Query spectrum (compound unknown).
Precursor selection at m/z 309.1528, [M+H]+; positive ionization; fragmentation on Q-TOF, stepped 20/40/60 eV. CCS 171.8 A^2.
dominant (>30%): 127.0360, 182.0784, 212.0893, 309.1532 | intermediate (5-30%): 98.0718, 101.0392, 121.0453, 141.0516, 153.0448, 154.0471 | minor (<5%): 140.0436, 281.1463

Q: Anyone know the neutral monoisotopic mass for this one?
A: 308.1449
Q: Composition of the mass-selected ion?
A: C15H19F2N4O+
Q: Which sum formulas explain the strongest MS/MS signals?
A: 212.0893 C11H12F2NO+, 182.0784 C10H10F2N+, 154.0471 C8H6F2N+, 141.0516 C8H7F2+, 140.0436 C8H6F2+, 127.0360 C7H5F2+, 121.0453 C8H6F+, 98.0718 C4H8N3+
Q: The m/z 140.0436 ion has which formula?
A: C8H6F2+
Q: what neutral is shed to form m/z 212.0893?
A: C4H7N3
Q: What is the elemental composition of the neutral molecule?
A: C15H18F2N4O
Q: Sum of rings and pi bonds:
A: 8
Q: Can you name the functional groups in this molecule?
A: tertiary amine; benzene ring; morpholine; aryl fluoride
Q: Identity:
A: 2-(2,4-difluorophenyl)-4-[(1-ethyl-1H-1,2,3-triazol-5-yl)methyl]morpholine
Q: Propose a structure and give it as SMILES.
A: CCn1nncc1CN1CCOC(c2ccc(F)cc2F)C1
